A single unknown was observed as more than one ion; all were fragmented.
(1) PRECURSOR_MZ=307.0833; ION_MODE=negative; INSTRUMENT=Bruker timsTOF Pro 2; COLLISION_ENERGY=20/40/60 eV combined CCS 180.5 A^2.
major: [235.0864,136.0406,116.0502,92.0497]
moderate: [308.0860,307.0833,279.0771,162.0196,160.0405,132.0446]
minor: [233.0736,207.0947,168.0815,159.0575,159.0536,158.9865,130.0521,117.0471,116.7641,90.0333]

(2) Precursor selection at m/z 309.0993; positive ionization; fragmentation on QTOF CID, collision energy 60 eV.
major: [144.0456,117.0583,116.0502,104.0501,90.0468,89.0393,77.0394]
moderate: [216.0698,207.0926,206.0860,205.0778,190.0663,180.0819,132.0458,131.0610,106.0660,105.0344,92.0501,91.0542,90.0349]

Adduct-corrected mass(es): 308.0906 from 307.0833 as [M-H]-, 308.0920 from 309.0993 as [M+H]+.
Neutral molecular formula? C16H12N4O3. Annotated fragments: from the [M-H]- precursor, 162.0196 C8H4NO3-; 136.0406 C7H6NO2-; 132.0446 C8H6NO-; 92.0497 C6H6N-; 90.0333 C6H4N-. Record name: 3-(1-phenyl-1H-1,2,3-triazole-4-amido)benzoic acid. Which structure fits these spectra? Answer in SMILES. O=C(O)c1cccc(NC(=O)c2cn(-c3ccccc3)nn2)c1.
